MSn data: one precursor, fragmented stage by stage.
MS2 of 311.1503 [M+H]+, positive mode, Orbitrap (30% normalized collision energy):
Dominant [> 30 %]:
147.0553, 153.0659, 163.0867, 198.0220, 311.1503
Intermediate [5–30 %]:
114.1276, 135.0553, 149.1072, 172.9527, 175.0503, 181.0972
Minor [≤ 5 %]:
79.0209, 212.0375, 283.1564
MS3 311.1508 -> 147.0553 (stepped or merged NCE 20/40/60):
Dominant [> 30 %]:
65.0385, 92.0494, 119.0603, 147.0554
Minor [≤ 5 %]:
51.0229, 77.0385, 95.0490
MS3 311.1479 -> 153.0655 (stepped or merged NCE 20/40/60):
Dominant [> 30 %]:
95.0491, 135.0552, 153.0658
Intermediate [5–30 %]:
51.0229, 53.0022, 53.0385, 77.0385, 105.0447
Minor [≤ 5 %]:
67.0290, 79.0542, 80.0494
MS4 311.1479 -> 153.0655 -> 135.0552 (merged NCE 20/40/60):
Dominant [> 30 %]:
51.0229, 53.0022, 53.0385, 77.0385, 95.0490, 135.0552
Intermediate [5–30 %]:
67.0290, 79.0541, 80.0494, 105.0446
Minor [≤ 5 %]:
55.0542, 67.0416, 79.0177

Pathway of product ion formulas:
C17H19N4O2+ -(C9H12N2O)-> C8H7N2O+
- Candidate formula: C17H18N4O2
- Any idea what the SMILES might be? CCn1nc(C2CC2)cc1C(=O)N1CC(=O)Nc2ccccc21
